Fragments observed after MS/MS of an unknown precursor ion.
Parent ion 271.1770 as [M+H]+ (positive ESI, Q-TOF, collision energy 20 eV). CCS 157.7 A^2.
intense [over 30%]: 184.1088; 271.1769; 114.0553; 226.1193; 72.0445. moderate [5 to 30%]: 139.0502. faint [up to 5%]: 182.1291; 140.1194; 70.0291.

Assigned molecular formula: C12H22N4O3
Ring/double-bond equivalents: 4
Annotated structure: CN(C)C(=O)N1CCN(C(=O)N2CCOCC2)CC1
What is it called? N,N-dimethyl-4-(morpholine-4-carbonyl)piperazine-1-carboxamide
